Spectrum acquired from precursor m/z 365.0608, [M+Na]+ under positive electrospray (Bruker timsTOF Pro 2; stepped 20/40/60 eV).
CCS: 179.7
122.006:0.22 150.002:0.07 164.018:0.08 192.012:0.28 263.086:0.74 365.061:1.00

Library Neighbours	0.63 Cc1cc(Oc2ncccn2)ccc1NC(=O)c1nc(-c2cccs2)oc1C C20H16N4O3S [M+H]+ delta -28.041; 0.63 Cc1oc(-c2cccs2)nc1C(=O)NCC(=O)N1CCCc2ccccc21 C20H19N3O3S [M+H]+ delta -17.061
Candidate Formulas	C14H18N2O4S2 (+2.3 ppm), C9H10F4N6O4 (+4.7 ppm), C9H18F4N2O3S2 (+6.1 ppm); 111 CHNOPSFCl formulas within 10 ppm
Formula	C14H18N2O4S2
Fragments	263.086 C13H15N2O2S+, 192.012 C9H6NO2S+, 122.006 C6H4NS+
Smiles	Cc1oc(-c2cccs2)nc1C(=O)N(C)C(C)CS(C)(=O)=O
